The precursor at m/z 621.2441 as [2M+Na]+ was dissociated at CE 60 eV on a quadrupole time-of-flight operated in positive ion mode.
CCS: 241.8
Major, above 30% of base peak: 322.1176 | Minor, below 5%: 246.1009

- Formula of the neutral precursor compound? C16H17N3O3
- MS2 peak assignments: 246.1009 C14H13N3Na+
- Best-matching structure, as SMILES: COC(=O)C1(C(=O)Nc2cc(C)n(-c3ccccc3)n2)CC1
